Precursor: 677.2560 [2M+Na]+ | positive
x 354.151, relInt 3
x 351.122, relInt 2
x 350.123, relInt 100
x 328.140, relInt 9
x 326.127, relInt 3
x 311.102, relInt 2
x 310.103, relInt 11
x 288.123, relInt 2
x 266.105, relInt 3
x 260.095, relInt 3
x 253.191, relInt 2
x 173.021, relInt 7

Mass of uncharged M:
327.1331
Which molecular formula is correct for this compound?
C16H17N5O3
Deduce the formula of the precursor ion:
C32H34N10NaO6+
Output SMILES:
CCCc1nc2c3cc(OC)c(OC)cc3n(CC#N)c(=O)n2n1
Which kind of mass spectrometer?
Bruker timsTOF Pro 2
Which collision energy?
60 eV
CCS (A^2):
267.5
